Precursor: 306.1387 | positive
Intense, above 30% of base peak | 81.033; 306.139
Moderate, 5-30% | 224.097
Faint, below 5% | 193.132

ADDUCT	[M+H]+
NEUTRAL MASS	305.1310
FORMULA	C14H19N5OS
PRECURSOR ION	C14H20N5OS+
FRAGMENTS	224.097 C9H14N5S+, 81.033 C5H5O+
CLASS	Organoheterocyclic compounds > Triazines > Aminotriazines
GROUPS	thioether, piperidine, furan
SMILES	n1c(N)nc(CSCc2ccco2)nc1N1CCCCC1
INSTRUMENT	Orbitrap ID-X
COLLISION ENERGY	NCE 20
